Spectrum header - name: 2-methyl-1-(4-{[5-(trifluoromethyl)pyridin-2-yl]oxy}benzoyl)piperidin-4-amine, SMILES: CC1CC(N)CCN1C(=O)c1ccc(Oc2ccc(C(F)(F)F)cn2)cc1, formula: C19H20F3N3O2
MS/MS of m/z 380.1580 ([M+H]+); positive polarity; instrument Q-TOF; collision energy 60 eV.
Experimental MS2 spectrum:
mass,I(rel)
126.016,24
141.058,98
146.022,108
169.053,48
190.047,74
209.045,27
210.053,65
218.042,130
238.048,999
266.043,149
